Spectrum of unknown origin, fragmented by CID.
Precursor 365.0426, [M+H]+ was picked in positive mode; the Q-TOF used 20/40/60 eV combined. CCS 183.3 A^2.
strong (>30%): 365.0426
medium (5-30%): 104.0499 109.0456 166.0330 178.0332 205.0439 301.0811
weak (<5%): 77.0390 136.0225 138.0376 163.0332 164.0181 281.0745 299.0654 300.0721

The [M+H]+ assignment implies a neutral mass of 365.0426 - 1.0073 = 364.0353 Da.
formula_candidates=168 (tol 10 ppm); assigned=C16H13FN2O3S2; error=+0.4 ppm; rdbe=11
Observed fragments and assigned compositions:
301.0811 C16H14FN2OS+, loss of sulfur dioxide (O2S)
299.0654 C16H12FN2OS+, loss of H2O2S
281.0745 C16H13N2OS+, loss of FHO2S
109.0456 C7H6F+, loss of C9H8N2O3S2; fluorobenzyl
Pretty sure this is O=c1[nH]c(Cc2ccccc2F)nc2sc3c(c12)CCS(=O)(=O)C3 - formula checks out as C16H13FN2O3S2.
